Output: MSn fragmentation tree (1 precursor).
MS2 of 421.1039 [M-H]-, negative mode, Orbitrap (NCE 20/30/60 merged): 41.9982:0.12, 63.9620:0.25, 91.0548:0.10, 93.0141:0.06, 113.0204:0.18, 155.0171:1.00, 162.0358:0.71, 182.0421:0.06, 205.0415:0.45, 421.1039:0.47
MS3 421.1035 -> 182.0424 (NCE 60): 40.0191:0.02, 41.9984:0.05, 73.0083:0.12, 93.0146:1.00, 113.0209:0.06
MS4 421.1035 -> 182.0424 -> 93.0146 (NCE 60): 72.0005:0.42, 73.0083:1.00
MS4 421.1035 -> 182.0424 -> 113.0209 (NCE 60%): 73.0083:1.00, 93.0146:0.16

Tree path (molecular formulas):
C20H19F2N2O4S- -(C11H13NO3S)-> C9H6F2NO- -(C3H4FNO)-> C6H2F-
C20H19F2N2O4S- -(C11H13NO3S)-> C9H6F2NO- -(C3H3NO)-> C6H3F2-
{"formula": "C20H20F2N2O4S", "name": "5-(2,4-difluorophenyl)-5-methyl-3-[3-(4-methylbenzenesulfonyl)propyl]imidazolidine-2,4-dione", "smiles": "Cc1ccc(S(=O)(=O)CCCN2C(=O)NC(C)(c3ccc(F)cc3F)C2=O)cc1"}
